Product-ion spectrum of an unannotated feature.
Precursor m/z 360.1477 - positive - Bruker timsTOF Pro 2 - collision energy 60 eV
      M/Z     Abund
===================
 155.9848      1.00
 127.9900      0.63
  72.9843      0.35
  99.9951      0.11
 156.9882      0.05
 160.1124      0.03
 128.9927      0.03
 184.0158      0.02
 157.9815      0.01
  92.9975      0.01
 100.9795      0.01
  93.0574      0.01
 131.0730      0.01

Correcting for [M+H]+, the parent compound comes out at 360.1477 - 1.0073 = 359.1404 Da.
Of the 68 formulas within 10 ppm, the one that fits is C19H22ClN3O2 (+1.0 ppm, RDBE 10).
My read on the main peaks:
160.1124 C11H14N+, loss of C8H9ClN2O2
155.9848 C6H3ClNO2+, loss of C13H20N2
127.9900 C5H3ClNO+, loss of C14H20N2O
99.9951 C4H3ClN+, loss of C15H20N2O2
Best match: CCOc1ncc(C(=O)N2CCC(Cc3ccccn3)CC2)cc1Cl [C19H22ClN3O2]
